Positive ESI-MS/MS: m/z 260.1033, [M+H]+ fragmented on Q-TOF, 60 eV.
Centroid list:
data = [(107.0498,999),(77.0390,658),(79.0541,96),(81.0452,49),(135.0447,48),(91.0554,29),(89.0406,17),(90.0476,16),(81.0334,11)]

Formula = C13H13N3O3
Smiles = O=C(Cn1cccn1)NCc1ccc(C(=O)O)cc1
